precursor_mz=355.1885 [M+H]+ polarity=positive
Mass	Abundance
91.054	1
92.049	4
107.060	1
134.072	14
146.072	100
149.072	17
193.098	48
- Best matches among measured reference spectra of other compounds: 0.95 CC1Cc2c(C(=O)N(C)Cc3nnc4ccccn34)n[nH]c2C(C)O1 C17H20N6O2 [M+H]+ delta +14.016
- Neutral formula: C18H22N6O2
- Identify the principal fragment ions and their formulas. 193.098 C10H13N2O2+, 149.072 C8H9N2O+, 146.072 C8H8N3+
- For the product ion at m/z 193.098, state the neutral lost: C8H10N4
- Structural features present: amide; pyridine; pyrazole
- Resolved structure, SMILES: Cc1ccc2nnc(CNC(=O)c3nn(C)c4c3CC(C)OC4C)n2c1
- MS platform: Bruker timsTOF Pro 2
- Collision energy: 40 eV
- CCS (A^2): 191.4
